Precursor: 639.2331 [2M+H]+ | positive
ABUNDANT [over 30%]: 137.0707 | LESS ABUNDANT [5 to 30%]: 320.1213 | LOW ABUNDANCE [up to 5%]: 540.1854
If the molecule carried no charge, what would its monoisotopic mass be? 319.1144. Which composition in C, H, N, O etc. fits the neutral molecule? C13H16F3N3O3. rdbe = 6. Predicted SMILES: n1[nH]c(C(C)C)cc1C(=O)N1CC(C(=O)O)C(C(F)(F)F)C1. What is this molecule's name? (3S,4S)-1-[5-(propan-2-yl)-1H-pyrazole-3-carbonyl]-4-(trifluoromethyl)pyrrolidine-3-carboxylic acid. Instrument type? Bruker timsTOF Pro 2. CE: 60 eV. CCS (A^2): 235.8.
